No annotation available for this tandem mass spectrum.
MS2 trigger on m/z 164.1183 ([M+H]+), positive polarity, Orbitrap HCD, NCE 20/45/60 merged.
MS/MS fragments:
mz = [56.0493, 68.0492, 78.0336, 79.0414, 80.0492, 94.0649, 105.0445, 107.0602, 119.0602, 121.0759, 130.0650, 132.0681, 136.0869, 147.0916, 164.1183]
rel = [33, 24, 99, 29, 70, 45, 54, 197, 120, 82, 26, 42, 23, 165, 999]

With [M+H]+ as the ion type, we get M = 164.1183 - 1.0073 = 163.1110.
Formula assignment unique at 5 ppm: C9H13N3 (err +0.5 ppm, RDBE 5).
Peak-by-peak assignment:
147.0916 C9H11N2+, loss of ammonia (H3N)
121.0759 C7H9N2+, loss of C2H5N
119.0602 C7H7N2+, loss of C2H7N
107.0602 C6H7N2+, loss of C3H7N
105.0445 C6H5N2+, loss of C3H9N
80.0492 C5H6N+, loss of C4H8N2
78.0336 C5H4N+, loss of C4H10N2
Fragment-to-structure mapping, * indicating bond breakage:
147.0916 *C1CCN(c2cccnc2)C1
80.0492 *c1cccnc1
78.0336 *c1cccnc1
Best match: 1-(pyridin-3-yl)pyrrolidin-3-amine (C9H13N3), SMILES NC1CCN(c2cccnc2)C1
The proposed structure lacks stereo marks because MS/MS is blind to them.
